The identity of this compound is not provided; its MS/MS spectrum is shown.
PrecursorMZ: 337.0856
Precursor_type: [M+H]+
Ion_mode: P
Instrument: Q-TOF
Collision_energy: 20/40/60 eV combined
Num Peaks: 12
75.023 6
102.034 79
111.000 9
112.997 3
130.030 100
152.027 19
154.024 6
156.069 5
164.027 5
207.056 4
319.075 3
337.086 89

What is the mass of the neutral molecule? 336.0778
What's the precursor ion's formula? C18H14ClN4O+
Exercise: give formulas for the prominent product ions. 130.030 C8H4NO+; 111.000 C6H4Cl+; 102.034 C7H4N+
Deduce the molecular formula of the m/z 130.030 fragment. C8H4NO+
Name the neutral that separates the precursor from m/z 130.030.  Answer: C10H10ClN3
Formula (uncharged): C18H13ClN4O
How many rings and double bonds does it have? 14
What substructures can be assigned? amide, nitrile, benzene ring, pyrazole, aryl chloride
Top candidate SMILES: Cc1c(NC(=O)c2cccc(C#N)c2)cnn1-c1ccc(Cl)cc1
